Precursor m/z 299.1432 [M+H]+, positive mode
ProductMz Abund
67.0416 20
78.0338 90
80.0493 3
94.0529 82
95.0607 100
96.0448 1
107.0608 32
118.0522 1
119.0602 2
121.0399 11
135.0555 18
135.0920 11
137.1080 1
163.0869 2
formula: C14H22N2O3S
fragments: 135.0555 C7H7N2O+, 107.0608 C6H7N2+, 95.0607 C5H7N2+, 94.0529 C5H6N2+, 78.0338 C5H4N+
smiles: CC(C)CS(=O)(=O)CC(=O)n1ccccc1=NC(C)C
instrument: Bruker timsTOF Pro 2
collision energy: 60 eV
ccs: 167.4
